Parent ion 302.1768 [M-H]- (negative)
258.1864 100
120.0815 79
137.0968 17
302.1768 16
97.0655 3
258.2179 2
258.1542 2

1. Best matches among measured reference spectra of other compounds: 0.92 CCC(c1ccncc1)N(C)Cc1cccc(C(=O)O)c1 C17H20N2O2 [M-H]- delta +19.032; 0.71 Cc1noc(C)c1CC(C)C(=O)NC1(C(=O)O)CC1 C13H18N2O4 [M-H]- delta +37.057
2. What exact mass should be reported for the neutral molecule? 303.1834
3. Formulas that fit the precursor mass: C18H25NO3 (+2.1 ppm), C16H27F2NS (+2.8 ppm), C8H23F2N7O3 (+3.4 ppm), C13H26ClN5O (+4.9 ppm); 6 CHNOPSFCl formulas within 5 ppm
4. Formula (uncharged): C18H25NO3
5. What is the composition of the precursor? C18H24NO3-
6. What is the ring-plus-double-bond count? 7
7. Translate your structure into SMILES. Cc1ccc(NC(=O)C2CCC(C)(C(=O)O)C2(C)C)cc1C
8. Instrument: Orbitrap ID-X
9. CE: NCE 45%
